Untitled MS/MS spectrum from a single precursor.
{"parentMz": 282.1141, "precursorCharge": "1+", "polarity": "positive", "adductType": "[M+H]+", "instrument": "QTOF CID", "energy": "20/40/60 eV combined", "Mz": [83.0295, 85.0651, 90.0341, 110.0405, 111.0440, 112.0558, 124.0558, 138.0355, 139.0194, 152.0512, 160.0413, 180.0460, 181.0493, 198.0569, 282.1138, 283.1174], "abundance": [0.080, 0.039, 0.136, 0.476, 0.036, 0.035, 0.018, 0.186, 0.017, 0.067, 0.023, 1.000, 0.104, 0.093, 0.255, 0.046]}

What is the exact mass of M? 281.1063. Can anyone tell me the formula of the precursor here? C14H17FNO4+. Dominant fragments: 180.0460 C9H7FNO2+, 138.0355 C7H5FNO+, 110.0405 C6H5FN+. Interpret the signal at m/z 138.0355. C7H5FNO+. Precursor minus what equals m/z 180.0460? C5H10O2. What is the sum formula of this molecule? C14H16FNO4. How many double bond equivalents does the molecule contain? 7. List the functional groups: ester; amide; benzene ring; aryl fluoride. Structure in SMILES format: CC(=O)Nc1cc(C(=O)OCC2(C)COC2)ccc1F.
